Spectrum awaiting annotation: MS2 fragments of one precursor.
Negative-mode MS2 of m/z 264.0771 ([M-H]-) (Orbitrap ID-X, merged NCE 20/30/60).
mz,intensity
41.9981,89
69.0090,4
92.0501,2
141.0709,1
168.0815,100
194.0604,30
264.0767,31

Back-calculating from [M-H]-, 264.0771 + 1.0073 yields a neutral mass of 265.0844 Da.
11 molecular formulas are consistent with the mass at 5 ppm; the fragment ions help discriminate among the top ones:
C15H11N3O2 -2.8 ppm, 100%
C7H13ClFN7O -3.9 ppm, 100%
C8H16FN5S2 +4.8 ppm, 59%
Equal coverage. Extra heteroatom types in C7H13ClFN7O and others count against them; C15H11N3O2 stands (-2.8 ppm, RDBE 12).
Subformula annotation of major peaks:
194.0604 C13H8NO-, loss of C2H2N2O
168.0815 C12H10N-, loss of C3N2O2
69.0090 C2HN2O-, loss of C13H9NO
41.9981 CNO-, loss of C14H10N2O; cyanate
Fragment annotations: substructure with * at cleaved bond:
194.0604 *C(=O)Nc1ccc(-c2ccccc2)cc1
168.0815 *Nc1ccc(-c2ccccc2)cc1
69.0090 *C(C#N)=NO
Answer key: DHODH-IN-11 (C15H11N3O2); SMILES N#CC(=NO)C(=O)Nc1ccc(-c2ccccc2)cc1
Without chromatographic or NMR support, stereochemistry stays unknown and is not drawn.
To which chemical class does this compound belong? Benzene and substituted derivatives / Biphenyls and derivatives
